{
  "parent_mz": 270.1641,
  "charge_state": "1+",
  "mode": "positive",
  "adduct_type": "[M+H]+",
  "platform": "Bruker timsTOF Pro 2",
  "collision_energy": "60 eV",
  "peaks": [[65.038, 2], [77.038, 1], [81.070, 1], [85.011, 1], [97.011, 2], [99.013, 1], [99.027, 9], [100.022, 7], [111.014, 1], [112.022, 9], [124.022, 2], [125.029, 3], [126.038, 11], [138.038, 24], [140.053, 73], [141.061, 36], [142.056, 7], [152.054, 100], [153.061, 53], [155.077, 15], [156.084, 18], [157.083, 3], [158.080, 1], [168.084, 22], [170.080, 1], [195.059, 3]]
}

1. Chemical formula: C13H23N3OS
2. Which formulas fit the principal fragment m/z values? 168.084 C9H14NS+, 156.084 C8H14NS+, 155.077 C8H13NS+, 153.061 C8H11NS+, 152.054 C8H10NS+, 141.061 C7H11NS+, 140.053 C7H10NS+, 138.038 C7H8NS+
3. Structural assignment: CC(C)NC(=O)NCCc1nc(C(C)(C)C)cs1
4. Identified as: 1-[2-(4-tert-butyl-1,3-thiazol-2-yl)ethyl]-3-(propan-2-yl)urea
